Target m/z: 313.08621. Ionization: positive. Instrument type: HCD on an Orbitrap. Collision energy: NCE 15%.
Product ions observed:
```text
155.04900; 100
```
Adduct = [M+H]+
Neutral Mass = 312.0793
Formula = C14H12N6OS
Precursor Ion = C14H13N6OS+
Fragments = 155.04900 C11H7O+
Smiles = Cn1nnc(NC(=S)NC(=O)c2cccc3ccccc23)n1
